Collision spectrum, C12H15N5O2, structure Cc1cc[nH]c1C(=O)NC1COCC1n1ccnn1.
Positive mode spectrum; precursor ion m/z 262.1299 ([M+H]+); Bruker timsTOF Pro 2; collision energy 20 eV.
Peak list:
86.060,2.4 C4H8NO+
108.045,100.0 C6H6NO+
127.087,5.9
155.093,19.7 C6H11N4O+
181.073,2.6 C7H9N4O2+
262.131,4.9 C12H16N5O2+
